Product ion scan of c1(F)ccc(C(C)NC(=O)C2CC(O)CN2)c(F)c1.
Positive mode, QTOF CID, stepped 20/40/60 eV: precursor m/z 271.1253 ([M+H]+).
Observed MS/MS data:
141.052 100
86.061 93
101.039 40
121.046 29
131.082 26
271.126 26
68.050 7
75.023 7
95.030 3
129.046 3
74.016 2
91.055 2
Collision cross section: 163.7
